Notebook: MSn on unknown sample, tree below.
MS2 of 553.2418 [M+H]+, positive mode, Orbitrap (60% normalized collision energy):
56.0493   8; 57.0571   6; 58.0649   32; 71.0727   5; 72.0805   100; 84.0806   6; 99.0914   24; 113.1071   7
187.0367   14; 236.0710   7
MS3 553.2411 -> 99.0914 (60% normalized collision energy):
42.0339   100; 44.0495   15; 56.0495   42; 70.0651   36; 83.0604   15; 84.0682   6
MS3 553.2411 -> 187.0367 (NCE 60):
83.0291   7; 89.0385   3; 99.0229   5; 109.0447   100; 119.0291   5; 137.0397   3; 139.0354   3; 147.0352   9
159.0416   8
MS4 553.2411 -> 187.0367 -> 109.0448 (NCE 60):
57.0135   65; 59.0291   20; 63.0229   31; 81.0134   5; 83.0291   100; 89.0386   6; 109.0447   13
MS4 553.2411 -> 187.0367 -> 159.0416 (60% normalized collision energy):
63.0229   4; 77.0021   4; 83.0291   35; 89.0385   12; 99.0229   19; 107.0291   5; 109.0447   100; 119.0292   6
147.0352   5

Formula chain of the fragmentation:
C30H32F3N4O3+ -(C25H21F3N2O3)-> C5H11N2+
C30H32F3N4O3+ -(C21H26N4O2)-> C9H6F3O+ -(CO)-> C8H6F3+
{"formula": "C30H31F3N4O3", "class": "Anilides", "smiles": "CCN1CCN(Cc2ccc(C(=O)Nc3ccc(C)c(Oc4ccc5c(c4)CC(=O)N5)c3)cc2C(F)(F)F)CC1", "name": "DDR1-IN-1"}
